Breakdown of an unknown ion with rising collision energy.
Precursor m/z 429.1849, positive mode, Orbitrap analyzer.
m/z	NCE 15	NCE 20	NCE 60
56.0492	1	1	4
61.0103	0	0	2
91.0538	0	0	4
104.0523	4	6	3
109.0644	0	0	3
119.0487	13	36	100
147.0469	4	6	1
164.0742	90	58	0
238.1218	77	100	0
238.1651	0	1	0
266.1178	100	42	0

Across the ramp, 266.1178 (C17H16NO2+) is the base peak at the low end and 119.0487 (C8H7O+) at the high end.
What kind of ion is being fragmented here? [M+H]+. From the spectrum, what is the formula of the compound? C23H28N2O4S. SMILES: COC(=O)C(CCSC)NC(=O)C(Cc1ccccc1)NC(=O)c1ccc(C)cc1.
